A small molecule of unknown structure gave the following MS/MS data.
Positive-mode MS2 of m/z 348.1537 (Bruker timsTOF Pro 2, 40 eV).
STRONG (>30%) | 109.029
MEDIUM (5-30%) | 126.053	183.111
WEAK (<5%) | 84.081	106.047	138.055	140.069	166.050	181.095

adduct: [M+H]+
neutral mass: 347.1457
precursor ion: C15H21F3N3O3+
formula: C15H20F3N3O3
rdbe: 6
smiles: Cc1occc1C(=O)NCC(=O)N1CCN(CC(F)(F)F)C(C)C1
